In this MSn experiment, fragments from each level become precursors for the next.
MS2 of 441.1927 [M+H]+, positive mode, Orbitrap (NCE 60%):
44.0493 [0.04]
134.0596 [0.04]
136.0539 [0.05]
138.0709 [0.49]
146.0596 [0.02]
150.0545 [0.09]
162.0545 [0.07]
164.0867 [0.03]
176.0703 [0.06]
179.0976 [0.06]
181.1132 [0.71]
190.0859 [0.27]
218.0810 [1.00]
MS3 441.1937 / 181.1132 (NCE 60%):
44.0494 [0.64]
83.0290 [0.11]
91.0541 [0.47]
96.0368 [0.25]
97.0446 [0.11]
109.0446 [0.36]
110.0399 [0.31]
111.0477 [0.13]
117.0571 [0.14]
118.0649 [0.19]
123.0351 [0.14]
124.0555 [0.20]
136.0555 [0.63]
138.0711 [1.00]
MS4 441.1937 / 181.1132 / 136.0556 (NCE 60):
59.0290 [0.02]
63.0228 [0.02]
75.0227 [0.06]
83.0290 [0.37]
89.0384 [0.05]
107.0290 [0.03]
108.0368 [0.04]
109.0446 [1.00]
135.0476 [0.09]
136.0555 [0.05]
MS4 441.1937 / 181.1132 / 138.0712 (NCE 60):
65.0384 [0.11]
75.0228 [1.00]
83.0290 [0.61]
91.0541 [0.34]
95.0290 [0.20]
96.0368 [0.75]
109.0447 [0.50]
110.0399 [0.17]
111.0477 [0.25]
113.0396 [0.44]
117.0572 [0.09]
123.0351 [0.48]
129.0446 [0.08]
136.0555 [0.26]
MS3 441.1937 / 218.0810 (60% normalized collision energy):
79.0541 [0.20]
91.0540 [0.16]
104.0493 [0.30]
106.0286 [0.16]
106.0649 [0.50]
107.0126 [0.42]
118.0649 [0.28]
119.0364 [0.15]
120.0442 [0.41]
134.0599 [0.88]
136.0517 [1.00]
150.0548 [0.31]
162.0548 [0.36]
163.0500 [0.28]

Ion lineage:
C23H26FN4O4+, minus C13H12N2O4 gives C10H14FN2+, minus C2H7N gives C8H7FN+
C23H26FN4O4+, minus C13H12N2O4 gives C10H14FN2+, minus C2H5N gives C8H9FN+
C23H26FN4O4+, minus C11H14FN3O gives C12H12NO3+
- Determine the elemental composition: C23H25FN4O4
- Any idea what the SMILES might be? O=C(NC1CC(=O)N(c2ccc3c(c2)OCCO3)C1)N1CCN(c2ccc(F)cc2)CC1
